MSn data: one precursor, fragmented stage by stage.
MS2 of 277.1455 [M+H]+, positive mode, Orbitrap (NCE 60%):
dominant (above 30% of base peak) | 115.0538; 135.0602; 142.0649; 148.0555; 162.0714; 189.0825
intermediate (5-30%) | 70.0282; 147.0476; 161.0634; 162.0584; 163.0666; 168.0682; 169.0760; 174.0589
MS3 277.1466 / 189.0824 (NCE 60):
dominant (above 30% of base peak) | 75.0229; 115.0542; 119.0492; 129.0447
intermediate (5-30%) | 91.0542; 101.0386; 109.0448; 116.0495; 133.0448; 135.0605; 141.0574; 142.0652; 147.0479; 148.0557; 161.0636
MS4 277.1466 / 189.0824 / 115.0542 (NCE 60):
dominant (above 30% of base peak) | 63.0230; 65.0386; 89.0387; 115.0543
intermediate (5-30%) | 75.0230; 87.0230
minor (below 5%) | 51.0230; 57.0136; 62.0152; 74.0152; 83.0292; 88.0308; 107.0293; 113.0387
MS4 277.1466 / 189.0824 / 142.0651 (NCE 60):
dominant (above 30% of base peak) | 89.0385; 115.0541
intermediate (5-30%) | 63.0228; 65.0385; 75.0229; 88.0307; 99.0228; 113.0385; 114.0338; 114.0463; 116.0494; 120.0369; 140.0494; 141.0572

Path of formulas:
C14H18FN4O+, minus C3H8N2O gives C11H10FN2+, minus CH2FN gives C10H8N+
Which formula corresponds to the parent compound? C14H17FN4O. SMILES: CCNC(=O)NC(C)c1ccc(-n2cccn2)c(F)c1.
